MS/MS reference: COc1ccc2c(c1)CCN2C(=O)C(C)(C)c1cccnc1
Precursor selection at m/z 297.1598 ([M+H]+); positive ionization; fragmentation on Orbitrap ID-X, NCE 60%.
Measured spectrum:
m=134.060;h=4.4,
m=122.096;h=8.4,
m=121.088;h=52.4,
m=120.080;h=100.0,
m=106.065;h=77.6,
m=93.057;h=6.8,
m=92.049;h=3.4,
m=79.041;h=7.7
